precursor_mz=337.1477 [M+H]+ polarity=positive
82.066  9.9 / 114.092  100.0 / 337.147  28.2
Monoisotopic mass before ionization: 336.1398
Formula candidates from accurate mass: C16H18F2N4O2 (+1.9 ppm), C14H24O9 (-4.8 ppm), C17H27Cl2FO (-5.6 ppm); 56 CHNOPSFCl formulas within 10 ppm
So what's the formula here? C16H18F2N4O2
Note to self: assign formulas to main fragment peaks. 114.092 C6H12NO+; 82.066 C5H8N+
In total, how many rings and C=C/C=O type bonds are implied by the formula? 9
Structure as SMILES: COC1CC(C(=O)Nc2cc(-c3cccc(F)c3F)n[nH]2)N(C)C1
Name: (2S,4S)-N-[3-(2,3-difluorophenyl)-1H-pyrazol-5-yl]-4-methoxy-1-methylpyrrolidine-2-carboxamide
Instrument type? Bruker timsTOF Pro 2
Energy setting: 20 eV
Collision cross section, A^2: 179.9
